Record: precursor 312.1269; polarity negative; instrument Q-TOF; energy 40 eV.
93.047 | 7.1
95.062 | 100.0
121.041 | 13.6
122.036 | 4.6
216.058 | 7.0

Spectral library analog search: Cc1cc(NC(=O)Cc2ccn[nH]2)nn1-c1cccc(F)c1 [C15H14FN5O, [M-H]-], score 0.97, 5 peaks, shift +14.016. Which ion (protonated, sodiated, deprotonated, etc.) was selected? [M-H]-. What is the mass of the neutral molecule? 313.1339. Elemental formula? C16H16FN5O. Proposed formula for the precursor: C16H15FN5O-. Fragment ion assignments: 216.058 C11H7FN3O-; 122.036 C5H4N3O-; 121.041 C6H5N2O-; 95.062 C5H7N2-. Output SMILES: Cc1cc(CC(=O)Nc2cc(C)n(-c3cccc(F)c3)n2)n[nH]1.
